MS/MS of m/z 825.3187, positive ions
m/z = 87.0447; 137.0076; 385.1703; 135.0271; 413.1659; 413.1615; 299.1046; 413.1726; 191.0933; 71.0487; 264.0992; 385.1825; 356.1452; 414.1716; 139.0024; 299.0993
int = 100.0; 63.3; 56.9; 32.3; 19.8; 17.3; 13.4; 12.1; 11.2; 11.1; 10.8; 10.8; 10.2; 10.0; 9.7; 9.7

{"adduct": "[2M+H]+", "formula": "C21H24N4O3S", "rdbe": "12", "smiles": "O=C1CN(c2ccc(NC(=O)c3ccccc3SCC3CCCO3)cn2)CCN1", "instrument": "Bruker timsTOF Pro 2", "collision_energy": "60 eV", "ccs": "278.7"}
